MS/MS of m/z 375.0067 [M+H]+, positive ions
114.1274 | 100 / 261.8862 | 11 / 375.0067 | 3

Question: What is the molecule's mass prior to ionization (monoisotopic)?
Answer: 373.9993
Question: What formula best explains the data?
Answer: C14H20Br2N2
Question: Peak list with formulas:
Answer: 261.8862 C7H6Br2N+; 114.1274 C7H16N+
Question: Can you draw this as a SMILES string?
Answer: C(c1cc(Br)cc(Br)c1N)N(C)C1CCCCC1
Question: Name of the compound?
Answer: bromhexine
Question: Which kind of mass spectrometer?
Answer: Orbitrap ID-X
Question: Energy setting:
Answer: 20% (normalized)
